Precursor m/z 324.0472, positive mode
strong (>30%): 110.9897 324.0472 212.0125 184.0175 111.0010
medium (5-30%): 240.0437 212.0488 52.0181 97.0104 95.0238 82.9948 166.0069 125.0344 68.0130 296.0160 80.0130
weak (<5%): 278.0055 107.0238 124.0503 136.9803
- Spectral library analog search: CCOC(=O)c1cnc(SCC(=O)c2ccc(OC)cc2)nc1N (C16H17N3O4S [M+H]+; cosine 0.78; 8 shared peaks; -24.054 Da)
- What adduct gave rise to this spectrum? [M+H]+
- Identify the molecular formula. C13H13N3O3S2
- What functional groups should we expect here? ester, ketone, thioether, thiophene, pyrimidine
- What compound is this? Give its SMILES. CCOC(=O)c1cnc(SCC(=O)c2cccs2)nc1N
- MS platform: Orbitrap ID-X, MSn scans merged into one pseudo-MS2
- Collision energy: stepped or merged NCE 20/30/40/60
